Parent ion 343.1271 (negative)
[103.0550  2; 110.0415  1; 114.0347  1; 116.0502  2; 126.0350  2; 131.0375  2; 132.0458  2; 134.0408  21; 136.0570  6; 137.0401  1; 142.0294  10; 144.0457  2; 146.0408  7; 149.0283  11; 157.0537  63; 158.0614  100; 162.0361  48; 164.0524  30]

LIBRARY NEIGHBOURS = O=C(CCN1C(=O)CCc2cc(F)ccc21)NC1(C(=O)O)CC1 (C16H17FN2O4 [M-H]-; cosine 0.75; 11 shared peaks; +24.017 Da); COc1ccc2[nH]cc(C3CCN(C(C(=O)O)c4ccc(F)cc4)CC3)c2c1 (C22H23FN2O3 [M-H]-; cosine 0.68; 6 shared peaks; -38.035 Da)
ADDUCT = [M-H]-
NEUTRAL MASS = 344.1336
FORMULA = C19H18F2N2O2
PRECURSOR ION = C19H17F2N2O2-
RDBE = 11
GROUPS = amide; lactam; benzene ring; aryl fluoride
SMILES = CC(NC(=O)CCc1ccc(F)cc1F)c1ccc2c(c1)CC(=O)N2
INSTRUMENT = Bruker timsTOF Pro 2
COLLISION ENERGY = 60 eV
CCS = 184.3
